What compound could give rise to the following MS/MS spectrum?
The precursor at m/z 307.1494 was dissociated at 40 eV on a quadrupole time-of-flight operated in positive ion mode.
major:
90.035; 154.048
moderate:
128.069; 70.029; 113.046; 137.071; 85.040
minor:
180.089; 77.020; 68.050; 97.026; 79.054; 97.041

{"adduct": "[M+H]+", "formula": "C11H17F3N6O", "smiles": "CC(NC(=O)N(C)CCC(F)(F)F)c1nnnn1C1CC1"}
